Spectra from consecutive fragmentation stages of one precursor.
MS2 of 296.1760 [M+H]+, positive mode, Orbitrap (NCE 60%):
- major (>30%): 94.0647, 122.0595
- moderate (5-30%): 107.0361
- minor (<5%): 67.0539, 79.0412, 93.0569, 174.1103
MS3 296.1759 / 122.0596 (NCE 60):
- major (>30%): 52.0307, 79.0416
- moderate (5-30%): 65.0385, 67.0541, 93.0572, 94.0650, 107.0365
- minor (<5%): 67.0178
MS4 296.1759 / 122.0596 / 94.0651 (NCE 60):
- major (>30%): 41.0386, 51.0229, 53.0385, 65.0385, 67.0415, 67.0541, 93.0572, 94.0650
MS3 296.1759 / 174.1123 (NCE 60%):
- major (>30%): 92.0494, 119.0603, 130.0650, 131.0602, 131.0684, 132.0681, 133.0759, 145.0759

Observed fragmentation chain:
C18H22N3O+, minus C11H14N2 gives C7H8NO+, minus CO gives C6H8N+
1. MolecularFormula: C18H21N3O
2. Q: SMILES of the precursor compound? CCc1[nH]ccc1C(=O)N1CCN(C2CC2)c2ccccc21
